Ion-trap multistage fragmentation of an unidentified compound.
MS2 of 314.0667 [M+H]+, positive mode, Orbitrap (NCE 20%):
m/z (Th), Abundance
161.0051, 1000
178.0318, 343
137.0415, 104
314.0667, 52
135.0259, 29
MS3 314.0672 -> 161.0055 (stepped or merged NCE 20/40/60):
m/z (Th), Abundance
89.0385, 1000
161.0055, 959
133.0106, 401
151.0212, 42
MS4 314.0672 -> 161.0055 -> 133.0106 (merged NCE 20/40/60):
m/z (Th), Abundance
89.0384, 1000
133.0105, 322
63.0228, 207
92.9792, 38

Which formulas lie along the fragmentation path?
C17H16NOS2+ -(C8H11NS)-> C9H5OS+ -(CO)-> C8H5S+
Q: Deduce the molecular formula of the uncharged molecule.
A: C17H15NOS2
Q: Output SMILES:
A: O=C(NCC1(c2ccsc2)CC1)c1cc2ccccc2s1
